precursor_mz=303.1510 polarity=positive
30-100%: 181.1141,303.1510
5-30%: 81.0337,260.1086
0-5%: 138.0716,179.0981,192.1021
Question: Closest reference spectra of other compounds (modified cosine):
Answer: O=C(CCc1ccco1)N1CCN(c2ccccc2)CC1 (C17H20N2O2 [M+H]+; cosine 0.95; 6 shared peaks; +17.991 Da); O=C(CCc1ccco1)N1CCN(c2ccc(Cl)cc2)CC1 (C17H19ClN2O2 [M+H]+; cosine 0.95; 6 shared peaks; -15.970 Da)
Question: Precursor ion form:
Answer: [M+H]+
Question: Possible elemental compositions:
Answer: C17H19FN2O2 (+2.2 ppm), C7H17F3N8O2 (+3.5 ppm), C12H20ClFN6 (+5.0 ppm), C12H22N4O3S (+8.1 ppm), C14H23FN2O2S (-8.9 ppm); 30 CHNOPSFCl formulas within 10 ppm
Question: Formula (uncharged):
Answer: C17H19FN2O2
Question: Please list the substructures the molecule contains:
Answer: amide; aniline nitrogen; benzene ring; piperazine; furan; aryl fluoride
Question: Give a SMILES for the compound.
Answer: O=C(CCc1ccco1)N1CCN(c2ccccc2F)CC1
Question: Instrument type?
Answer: Bruker timsTOF Pro 2
Question: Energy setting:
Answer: 20 eV
Question: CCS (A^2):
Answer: 171.2
